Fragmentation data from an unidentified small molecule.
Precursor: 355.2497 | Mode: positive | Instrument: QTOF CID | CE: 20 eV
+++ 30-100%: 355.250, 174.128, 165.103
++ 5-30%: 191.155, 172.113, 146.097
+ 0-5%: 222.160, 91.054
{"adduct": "[M+H]+", "formula": "C21H30N4O", "name": "1-benzyl-N-[(2R,3S)-2-(1-methyl-1H-pyrazol-4-yl)oxan-3-yl]piperidin-4-amine", "smiles": "c1nn(C)cc1C1OCCCC1NC1CCN(Cc2ccccc2)CC1"}
